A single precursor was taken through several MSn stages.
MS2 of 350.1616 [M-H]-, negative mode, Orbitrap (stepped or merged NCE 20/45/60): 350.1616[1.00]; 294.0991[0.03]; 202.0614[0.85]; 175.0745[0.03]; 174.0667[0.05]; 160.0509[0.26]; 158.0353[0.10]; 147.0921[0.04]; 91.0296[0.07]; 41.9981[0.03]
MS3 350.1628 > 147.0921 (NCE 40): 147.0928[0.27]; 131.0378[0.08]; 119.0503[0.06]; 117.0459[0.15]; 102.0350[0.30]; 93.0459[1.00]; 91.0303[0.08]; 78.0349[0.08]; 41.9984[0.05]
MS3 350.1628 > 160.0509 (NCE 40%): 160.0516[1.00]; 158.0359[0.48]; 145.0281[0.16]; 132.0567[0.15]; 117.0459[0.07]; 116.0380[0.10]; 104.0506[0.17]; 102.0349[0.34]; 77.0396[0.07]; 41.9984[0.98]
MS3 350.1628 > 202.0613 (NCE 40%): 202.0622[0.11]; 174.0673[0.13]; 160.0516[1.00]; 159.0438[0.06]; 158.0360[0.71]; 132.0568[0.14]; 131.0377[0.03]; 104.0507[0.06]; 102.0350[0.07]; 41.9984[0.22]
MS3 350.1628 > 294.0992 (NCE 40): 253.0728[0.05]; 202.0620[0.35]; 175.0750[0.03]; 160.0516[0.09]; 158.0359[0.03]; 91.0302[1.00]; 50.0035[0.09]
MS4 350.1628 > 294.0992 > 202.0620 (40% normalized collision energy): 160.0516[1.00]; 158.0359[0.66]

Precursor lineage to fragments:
C19H20N5O2- -(C10H9N3O2)-> C9H11N2-
C19H20N5O2- -(C11H14N2O)-> C8H6N3O-
C19H20N5O2- -(C9H12N2)-> C10H8N3O2-
C19H20N5O2- -(C4H8)-> C15H12N5O2- -(C5H4N2)-> C10H8N3O2-
FORMULA: C19H21N5O2
SMILES: Cc1ccc(-c2[nH]nc(NC(=O)c3ccc(NCC4CC4)nc3)c2C)o1
